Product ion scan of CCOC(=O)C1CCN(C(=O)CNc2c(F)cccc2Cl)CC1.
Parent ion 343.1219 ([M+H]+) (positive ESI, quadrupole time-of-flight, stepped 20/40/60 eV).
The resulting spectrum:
75.023 <37>, 84.081 <68>, 95.030 <76>, 102.034 <58>
111.000 <106>, 112.076 <138>, 158.017 <1000>, 158.118 <474>
343.123 <289>
